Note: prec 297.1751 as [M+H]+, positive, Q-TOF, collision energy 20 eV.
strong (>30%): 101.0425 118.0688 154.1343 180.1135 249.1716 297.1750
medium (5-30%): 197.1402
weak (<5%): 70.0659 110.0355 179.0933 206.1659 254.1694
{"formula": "C14H24N4OS", "smiles": "CSC1(CNC(=O)Nc2ccn(CCC(C)C)n2)CC1"}
